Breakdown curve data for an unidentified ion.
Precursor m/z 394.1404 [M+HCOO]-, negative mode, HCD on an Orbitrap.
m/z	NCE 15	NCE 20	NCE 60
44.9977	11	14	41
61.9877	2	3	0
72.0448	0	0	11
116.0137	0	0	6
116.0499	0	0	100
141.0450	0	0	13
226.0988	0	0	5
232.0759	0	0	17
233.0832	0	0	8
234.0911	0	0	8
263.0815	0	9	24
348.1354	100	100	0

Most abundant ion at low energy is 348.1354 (C20H18N3O3-); at high energy it is 116.0499 (C8H6N-).
Determine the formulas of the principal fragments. 348.1354 C20H18N3O3-; 263.0815 C16H11N2O2-; 232.0759 C16H10NO-; 141.0450 C9H5N2-; 116.0499 C8H6N-; 72.0448 C3H6NO-; 44.9977 CHO2-. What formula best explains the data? C20H19N3O3. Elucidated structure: C(=O)(NC)C1Cc2c([nH]c3ccccc23)C(c2ccc3c(c2)OCO3)N1.
